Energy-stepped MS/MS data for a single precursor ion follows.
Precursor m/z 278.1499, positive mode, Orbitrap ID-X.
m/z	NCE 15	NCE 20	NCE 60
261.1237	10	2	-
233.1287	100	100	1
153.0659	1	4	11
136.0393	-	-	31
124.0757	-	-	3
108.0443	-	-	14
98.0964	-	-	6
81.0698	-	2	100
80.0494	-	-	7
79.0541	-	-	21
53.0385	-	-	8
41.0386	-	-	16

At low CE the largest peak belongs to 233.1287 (C13H17N2O2+); by high CE, 81.0698 (C6H9+) is largest.
1. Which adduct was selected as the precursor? [M+H]+
2. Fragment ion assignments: 233.1287 C13H17N2O2+, 153.0659 C7H9N2O2+, 136.0393 C7H6NO2+, 108.0443 C6H6NO+, 81.0698 C6H9+, 79.0541 C6H7+, 41.0386 C3H5+
3. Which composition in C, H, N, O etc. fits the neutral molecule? C14H19N3O3
4. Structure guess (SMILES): NC(=O)C1(NC(=O)c2cc(C3CC3)no2)CCCCC1
